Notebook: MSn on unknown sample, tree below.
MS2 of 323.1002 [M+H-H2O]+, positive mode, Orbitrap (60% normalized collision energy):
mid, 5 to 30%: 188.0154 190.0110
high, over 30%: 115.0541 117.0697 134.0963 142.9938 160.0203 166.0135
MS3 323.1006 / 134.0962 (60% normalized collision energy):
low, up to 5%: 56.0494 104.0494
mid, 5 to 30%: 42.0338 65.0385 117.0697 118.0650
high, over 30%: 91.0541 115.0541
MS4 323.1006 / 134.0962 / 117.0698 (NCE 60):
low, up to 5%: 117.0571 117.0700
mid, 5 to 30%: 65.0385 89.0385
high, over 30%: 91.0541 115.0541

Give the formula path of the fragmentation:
C16H14F3N2O2+, minus C7H2F3NO2 gives C9H12N+, minus H3N gives C9H9+
FORMULA	C16H15F3N2O3
SMILES	CC(O)(CNC(=O)c1c[nH]c(=O)c(C(F)(F)F)c1)c1ccccc1
